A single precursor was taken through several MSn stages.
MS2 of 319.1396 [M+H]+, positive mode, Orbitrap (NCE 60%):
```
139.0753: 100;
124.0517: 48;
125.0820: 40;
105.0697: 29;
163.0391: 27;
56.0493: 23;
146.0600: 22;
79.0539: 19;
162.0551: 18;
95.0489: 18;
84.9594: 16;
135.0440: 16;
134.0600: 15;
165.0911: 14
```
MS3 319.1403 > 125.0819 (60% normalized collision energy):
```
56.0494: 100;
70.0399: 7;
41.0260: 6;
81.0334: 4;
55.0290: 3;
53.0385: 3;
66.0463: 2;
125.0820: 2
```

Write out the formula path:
C15H19N4O4+ -(C10H10O4)-> C5H9N4+
Question: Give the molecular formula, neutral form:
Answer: C15H18N4O4
Question: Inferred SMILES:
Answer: COc1cc(OC)cc(C(C(=O)O)N2CCn3ncnc3C2)c1
